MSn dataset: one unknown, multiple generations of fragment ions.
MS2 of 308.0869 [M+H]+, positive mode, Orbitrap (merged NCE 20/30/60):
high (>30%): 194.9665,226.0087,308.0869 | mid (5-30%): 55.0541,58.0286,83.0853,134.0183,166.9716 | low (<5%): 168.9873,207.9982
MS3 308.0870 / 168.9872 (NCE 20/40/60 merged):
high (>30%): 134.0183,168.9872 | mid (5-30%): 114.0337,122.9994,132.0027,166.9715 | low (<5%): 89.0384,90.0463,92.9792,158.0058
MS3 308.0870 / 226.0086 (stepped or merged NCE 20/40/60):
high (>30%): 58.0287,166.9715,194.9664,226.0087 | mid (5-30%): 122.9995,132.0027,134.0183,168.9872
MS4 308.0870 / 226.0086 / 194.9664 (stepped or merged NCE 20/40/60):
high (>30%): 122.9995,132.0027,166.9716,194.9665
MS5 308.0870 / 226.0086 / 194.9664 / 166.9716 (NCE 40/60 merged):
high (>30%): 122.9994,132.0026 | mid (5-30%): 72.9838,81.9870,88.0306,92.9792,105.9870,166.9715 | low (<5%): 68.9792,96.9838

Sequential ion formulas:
C16H19ClNOS+, minus C8H13NO gives C8H6ClS+
C16H19ClNOS+, minus C6H10 gives C10H9ClNOS+, minus CH5N gives C9H4ClOS+, minus CO gives C8H4ClS+
So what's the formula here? C16H18ClNOS
Structure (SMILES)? CN(C(=O)c1sc2ccccc2c1Cl)C1CCCCC1
